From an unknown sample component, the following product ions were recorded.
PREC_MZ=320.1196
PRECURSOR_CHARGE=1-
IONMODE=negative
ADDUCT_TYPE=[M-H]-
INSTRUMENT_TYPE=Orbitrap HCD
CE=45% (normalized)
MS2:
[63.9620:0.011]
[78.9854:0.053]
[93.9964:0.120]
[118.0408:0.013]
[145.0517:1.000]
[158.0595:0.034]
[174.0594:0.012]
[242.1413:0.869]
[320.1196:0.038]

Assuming [M-H]-, subtracting the adduct gives 320.1196 + 1.0073 = 321.1269 Da for the neutral.
5 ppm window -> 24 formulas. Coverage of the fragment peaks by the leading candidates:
C11H20FN5O3S -0.7 ppm, 51%
C14H16F5N3 +1.4 ppm, 50%
C14H19N5O2S +2.9 ppm, 100%
Result: C14H19N5O2S explains the most MS/MS signal at +2.9 ppm, RDBE 8.
So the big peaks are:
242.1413 C13H16N5-, loss of CH2O2S
158.0595 C8H6N4-, loss of C6H12NO2S
145.0517 C7H5N4-, loss of C7H13NO2S
93.9964 CH4NO2S-, loss of C13H14N4
78.9854 CH3O2S-, loss of C13H15N5
Observed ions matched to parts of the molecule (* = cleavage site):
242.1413 *N1CCC(CNc2ncnc3cnccc23)CC1
158.0595 *CNc1ncnc2cnccc12
145.0517 *Nc1ncnc2cnccc12
93.9964 *N(*)S(C)(=O)=O
Identified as CS(=O)(=O)N1CCC(CNc2ncnc3cnccc23)CC1 (molecular formula C14H19N5O2S).
